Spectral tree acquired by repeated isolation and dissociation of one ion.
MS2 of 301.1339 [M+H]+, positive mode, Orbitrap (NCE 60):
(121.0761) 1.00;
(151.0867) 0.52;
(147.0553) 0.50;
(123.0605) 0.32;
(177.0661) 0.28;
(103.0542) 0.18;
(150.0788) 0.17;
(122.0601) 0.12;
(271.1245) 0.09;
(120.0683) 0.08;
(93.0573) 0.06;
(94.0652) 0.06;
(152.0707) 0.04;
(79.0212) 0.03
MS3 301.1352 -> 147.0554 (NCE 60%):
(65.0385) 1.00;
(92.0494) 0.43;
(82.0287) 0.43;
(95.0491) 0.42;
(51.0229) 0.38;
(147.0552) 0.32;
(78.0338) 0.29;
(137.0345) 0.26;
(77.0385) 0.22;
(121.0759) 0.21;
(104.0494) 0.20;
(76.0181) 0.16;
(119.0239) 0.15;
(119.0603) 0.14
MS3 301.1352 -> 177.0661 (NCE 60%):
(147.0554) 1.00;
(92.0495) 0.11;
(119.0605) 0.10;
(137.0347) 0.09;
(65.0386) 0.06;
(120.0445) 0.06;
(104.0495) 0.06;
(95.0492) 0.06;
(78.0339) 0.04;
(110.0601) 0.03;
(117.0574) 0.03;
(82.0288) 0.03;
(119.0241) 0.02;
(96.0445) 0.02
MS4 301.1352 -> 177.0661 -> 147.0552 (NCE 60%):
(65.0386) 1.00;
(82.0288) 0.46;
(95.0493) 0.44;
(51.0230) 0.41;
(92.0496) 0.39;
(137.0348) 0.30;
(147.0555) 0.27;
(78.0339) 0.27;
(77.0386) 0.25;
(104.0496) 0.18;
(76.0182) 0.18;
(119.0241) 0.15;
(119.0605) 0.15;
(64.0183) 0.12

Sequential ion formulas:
C17H18FN2O2+ -(C9H11FO)-> C8H7N2O+
C17H18FN2O2+ -(C8H9F)-> C9H9N2O2+ -(CH2O)-> C8H7N2O+
1. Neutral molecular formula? C17H17FN2O2
2. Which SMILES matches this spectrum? CC(C(=O)Nc1cnc2c(c1)COCC2)c1cccc(F)c1
